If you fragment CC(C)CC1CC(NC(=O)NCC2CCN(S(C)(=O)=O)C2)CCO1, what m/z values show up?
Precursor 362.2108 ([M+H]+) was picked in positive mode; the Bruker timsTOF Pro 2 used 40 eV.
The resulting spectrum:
strong (>30%): 84.0815 [C5H10N+] 162.0588 [C6H12NO2S+] 179.0854
medium (5-30%): 81.0708 [C6H9+] 83.0733 [C5H9N+] 101.1077 [C5H13N2+] 108.0119 [C2H6NO2S+] 127.0871 [C6H11N2O+] 160.0430 [C6H10NO2S+] 205.0649
weak (<5%): 82.0658 [C5H8N+] 123.1174 [C9H15+]
CCS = 183.5
